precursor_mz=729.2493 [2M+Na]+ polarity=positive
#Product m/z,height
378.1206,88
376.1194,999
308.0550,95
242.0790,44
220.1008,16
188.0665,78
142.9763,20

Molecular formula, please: C17H23NO5S
How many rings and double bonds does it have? 7
Which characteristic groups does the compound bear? amide, sulfone, benzene ring
Deduced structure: O=C(CCS(=O)(=O)C1CCCC1)Nc1ccc2c(c1)OCCCO2
MS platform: Bruker timsTOF Pro 2
CE: 60 eV
CCS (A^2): 260.1
